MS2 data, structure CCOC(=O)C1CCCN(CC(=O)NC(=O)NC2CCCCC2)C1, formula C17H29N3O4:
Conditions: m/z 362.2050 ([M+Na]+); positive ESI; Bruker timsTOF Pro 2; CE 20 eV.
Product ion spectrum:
m/z  Abund  Annotation
170.1183  9  C9H16NO2+
237.1224  11  C12H17N2O3+
263.1009  100  C11H16N2NaO4+
362.2041  44  C17H29N3NaO4+
